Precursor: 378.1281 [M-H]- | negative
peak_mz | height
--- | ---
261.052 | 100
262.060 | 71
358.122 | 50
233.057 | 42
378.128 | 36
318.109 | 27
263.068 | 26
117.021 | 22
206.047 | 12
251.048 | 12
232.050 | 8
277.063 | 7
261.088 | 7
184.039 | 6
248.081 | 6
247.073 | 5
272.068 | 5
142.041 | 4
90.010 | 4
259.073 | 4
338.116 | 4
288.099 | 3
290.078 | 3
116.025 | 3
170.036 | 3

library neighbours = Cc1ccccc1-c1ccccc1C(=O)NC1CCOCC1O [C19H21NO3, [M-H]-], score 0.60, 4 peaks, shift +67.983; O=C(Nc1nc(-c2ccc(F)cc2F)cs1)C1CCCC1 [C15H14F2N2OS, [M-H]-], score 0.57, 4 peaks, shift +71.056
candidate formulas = C16H24F3N3S2 (-2.6 ppm), C16H21F4N3OS (+3.2 ppm), C16H16F3N7O (-3.9 ppm), C15H23ClF5NO2 (+4.3 ppm), C26H18FNO (-4.9 ppm); 55 CHNOPSFCl formulas within 5 ppm
formula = C16H16F3N7O
smiles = N#Cc1cnc(Nc2cc(NCC3CNCCO3)c(C(F)(F)F)cn2)cn1
instrument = Orbitrap ID-X, MSn scans merged into one pseudo-MS2
collision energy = stepped or merged NCE 20/30/40/60
